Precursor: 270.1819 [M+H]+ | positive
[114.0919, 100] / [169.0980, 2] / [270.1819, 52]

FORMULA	C13H23N3O3
SMILES	CC1CN(CC(=O)NC2CCCCNC2=O)CCO1
INSTRUMENT	Bruker timsTOF Pro 2
COLLISION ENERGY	20 eV
CCS	166.4
